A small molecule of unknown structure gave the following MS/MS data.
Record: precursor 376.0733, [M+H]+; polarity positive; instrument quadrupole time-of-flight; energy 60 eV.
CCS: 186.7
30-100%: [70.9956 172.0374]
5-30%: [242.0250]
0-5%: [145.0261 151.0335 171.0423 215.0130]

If [M+H]+ is correct, the neutral compound is 376.0733 - 1.0073 = 375.0660 Da.
Exam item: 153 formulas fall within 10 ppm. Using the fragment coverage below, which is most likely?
C13H10FN9O2S -0.5 ppm, 100%
C12H11F6N3O4 +1.7 ppm, 100%
C18H12F3N3OS +1.9 ppm, 100%
C10H8F3N9O4 +2.4 ppm, 100%
C16H9N9OS +2.5 ppm, 100%
Explained-intensity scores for C18H12F3N3OS and C12H11F6N3O4 are indistinguishable; the molecular formula is C18H12F3N3OS (+1.9 ppm, RDBE 13).
So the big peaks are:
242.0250 C11H7F3NS+, loss of C7H6N2O
145.0261 C7H4F3+, loss of C11H9N3OS
Pretty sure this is 4-methyl-2-oxo-1-({2-[4-(trifluoromethyl)phenyl]-1,3-thiazol-4-yl}methyl)-1,2-dihydropyridine-3-carbonitrile, C18H12F3N3OS, SMILES Cc1ccn(Cc2csc(-c3ccc(C(F)(F)F)cc3)n2)c(=O)c1C#N.
